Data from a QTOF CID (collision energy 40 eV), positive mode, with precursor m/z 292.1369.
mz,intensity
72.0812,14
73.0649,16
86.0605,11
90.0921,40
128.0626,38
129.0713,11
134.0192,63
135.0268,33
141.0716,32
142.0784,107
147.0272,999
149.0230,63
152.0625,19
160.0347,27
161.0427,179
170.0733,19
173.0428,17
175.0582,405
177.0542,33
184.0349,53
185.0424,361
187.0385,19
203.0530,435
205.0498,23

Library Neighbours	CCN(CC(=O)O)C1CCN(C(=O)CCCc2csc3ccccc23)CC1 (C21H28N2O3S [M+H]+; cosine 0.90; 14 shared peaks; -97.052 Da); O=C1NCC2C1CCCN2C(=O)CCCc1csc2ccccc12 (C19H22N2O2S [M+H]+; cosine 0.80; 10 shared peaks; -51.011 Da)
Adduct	[M+H]+
Formula	C16H21NO2S
Fragments	203.0530 C12H11OS+, 175.0582 C11H11S+, 147.0272 C9H7S+
Smiles	CC(C)(CO)NC(=O)CCCc1csc2ccccc12
